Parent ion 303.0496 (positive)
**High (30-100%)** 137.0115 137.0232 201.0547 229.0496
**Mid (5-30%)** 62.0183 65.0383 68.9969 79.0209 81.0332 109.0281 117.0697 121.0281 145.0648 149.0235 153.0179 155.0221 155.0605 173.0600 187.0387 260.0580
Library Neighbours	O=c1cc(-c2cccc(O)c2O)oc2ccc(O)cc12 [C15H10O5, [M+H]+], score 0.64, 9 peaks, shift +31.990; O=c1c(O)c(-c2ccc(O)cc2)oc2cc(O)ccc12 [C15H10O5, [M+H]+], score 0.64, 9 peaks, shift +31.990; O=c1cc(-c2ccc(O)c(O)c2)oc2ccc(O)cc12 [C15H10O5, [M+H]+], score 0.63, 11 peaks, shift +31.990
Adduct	[M+H]+
Neutral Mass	302.0427
Formula	C15H10O7
Fragments	109.0281 C6H5O2+, 81.0332 C5H5O+, 65.0383 C5H5+
Class	Phenylpropanoids and polyketides > Flavonoids > Flavones
Np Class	Shikimates and Phenylpropanoids > Flavonoids > Flavonols
Groups	phenol; benzene ring
Smiles	O=c1c(O)c(-c2cc(O)c(O)c(O)c2)oc2cc(O)ccc12
Name	Robinetin
Instrument	Orbitrap ID-X
Collision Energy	NCE 60
